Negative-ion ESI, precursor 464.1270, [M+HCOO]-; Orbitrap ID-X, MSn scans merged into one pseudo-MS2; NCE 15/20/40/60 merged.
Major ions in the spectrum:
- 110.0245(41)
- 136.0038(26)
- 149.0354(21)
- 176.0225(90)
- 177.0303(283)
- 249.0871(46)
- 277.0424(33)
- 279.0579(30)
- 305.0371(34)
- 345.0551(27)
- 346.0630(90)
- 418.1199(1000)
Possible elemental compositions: C10H26ClN9O3S2 (-0.1 ppm), C20H19F2N3O5 (-1.1 ppm), C24H14FN7 (-1.6 ppm), C13H24F3N5O3S2 (+3.7 ppm), C23H21N3O3S (-3.7 ppm); 95 CHNOPSFCl formulas within 5 ppm. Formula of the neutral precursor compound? C20H19F2N3O5. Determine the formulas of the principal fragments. 249.0871 C12H13N2O4-; 177.0303 C8H5N2O3-; 110.0245 C5H4NO2-. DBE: 12. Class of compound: Pyridines and derivatives / Pyridinecarboxylic acids and derivatives. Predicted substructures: amide, lactam, benzene ring, pyridine, aryl fluoride. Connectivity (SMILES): CC1CCOC2Cn3cc(C(=O)NCc4ccc(F)cc4F)c(=O)c(O)c3C(=O)N12. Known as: Dolutegravir.
